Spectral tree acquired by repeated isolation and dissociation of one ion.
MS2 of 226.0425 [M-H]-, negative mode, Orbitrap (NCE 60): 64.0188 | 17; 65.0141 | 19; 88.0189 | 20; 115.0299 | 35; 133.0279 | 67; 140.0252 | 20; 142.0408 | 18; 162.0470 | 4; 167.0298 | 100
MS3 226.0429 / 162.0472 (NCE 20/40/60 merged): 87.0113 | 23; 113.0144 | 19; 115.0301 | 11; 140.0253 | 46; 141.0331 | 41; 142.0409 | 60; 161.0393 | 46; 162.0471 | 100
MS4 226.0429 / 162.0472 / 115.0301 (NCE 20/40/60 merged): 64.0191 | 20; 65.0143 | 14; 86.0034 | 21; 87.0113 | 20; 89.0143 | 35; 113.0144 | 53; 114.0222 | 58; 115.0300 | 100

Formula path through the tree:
C9H6F2N3O2-, minus CHFO2 gives C8H5FN3-, minus CH2FN gives C7H3N2-
FORMULA	C9H7F2N3O2
SMILES	Cn1ncc2nc(C(F)F)c(C(=O)O)cc21
